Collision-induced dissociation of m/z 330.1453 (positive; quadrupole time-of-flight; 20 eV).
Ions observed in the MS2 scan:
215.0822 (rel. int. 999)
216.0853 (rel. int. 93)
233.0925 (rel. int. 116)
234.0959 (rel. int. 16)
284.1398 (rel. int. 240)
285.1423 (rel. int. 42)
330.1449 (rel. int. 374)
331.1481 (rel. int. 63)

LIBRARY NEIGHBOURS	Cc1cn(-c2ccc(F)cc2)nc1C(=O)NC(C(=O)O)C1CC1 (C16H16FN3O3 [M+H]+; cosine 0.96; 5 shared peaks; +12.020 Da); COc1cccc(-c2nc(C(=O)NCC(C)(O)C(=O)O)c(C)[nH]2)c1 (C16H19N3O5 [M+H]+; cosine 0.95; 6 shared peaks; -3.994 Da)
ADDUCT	[M+H]+
FORMULA	C17H19N3O4
FRAGMENTS	284.1398 C16H18N3O2+; 215.0822 C12H11N2O2+
RDBE	10
SMILES	COc1ccc(C)cc1-n1ccc(C(=O)N2CCCC2C(=O)O)n1
